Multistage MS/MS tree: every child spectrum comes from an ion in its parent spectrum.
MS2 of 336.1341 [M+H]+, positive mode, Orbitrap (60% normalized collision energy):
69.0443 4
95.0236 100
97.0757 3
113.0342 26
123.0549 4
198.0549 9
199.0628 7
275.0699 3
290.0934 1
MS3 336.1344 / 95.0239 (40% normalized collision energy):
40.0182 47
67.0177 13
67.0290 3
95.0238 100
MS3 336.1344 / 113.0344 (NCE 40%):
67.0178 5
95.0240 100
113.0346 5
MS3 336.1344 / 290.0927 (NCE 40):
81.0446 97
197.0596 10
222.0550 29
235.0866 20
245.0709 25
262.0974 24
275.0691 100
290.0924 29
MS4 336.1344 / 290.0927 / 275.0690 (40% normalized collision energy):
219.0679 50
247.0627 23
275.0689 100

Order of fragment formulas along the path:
C19H18N3O3+, minus C15H15NO2 gives C4H3N2O+
C19H18N3O3+, minus C2H6O gives C17H12N3O2+, minus CH3 gives C16H9N3O2+
Provide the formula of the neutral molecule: C19H17N3O3. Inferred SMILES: CCn1nccc1C(=O)Nc1cc2oc3ccccc3c2cc1OC.
